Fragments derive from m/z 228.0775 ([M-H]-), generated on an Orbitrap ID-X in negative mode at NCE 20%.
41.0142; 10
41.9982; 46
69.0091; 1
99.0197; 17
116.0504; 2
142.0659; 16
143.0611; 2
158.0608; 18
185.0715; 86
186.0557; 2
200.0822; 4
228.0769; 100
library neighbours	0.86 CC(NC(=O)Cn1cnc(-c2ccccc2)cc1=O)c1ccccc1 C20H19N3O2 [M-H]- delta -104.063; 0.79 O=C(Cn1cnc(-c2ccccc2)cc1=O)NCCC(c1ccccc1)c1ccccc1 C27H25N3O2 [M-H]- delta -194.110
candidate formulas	C9H15ClF3N (+1.2 ppm), C12H11N3O2 (-1.5 ppm), C7H12ClN7 (+2.2 ppm), C7H11F4N3O (+4.2 ppm)
formula	C12H11N3O2
fragments	185.0715 C11H9N2O-; 158.0608 C10H8NO-; 142.0659 C10H8N-; 99.0197 C3H3N2O2-; 41.9982 CNO-
neutral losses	CHNO (isocyanic acid) to 185.0715
groups	benzene ring; indole
name	(5R)-2-imino-5-(1H-indol-3-ylmethyl)-5H-1,3-oxazol-4-ol
smiles	NC1=NC(=O)C(Cc2c[nH]c3ccccc23)O1
reported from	Streptomyces griseus
